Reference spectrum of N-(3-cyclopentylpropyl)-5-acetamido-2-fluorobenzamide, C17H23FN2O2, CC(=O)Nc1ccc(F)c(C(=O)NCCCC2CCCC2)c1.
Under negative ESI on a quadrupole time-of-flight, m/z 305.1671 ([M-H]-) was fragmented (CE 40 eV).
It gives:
132.046; 100 | 110.042; 78 | 152.052; 60 | 136.021; 20 | 90.036; 18 | 305.167; 8 | 263.156; 8 | 82.030; 6
CCS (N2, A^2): 178.1
